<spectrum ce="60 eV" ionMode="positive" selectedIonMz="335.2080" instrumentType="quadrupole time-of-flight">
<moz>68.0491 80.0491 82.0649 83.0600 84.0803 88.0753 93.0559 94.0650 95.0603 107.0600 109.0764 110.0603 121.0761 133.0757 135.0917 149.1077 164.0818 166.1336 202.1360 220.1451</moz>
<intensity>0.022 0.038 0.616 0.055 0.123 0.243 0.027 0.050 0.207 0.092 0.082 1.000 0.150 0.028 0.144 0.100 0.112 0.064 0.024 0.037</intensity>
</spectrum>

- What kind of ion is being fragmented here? [M+H]+
- Elemental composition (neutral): C17H26N4O3
- Structure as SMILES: c1(C2CCN(C(=O)C3CC(=O)N(CCOC)C3)CC2)c[nH]nc1C
- Annotated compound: 1-(2-methoxyethyl)-4-[4-(3-methyl-1H-pyrazol-4-yl)piperidine-1-carbonyl]pyrrolidin-2-one
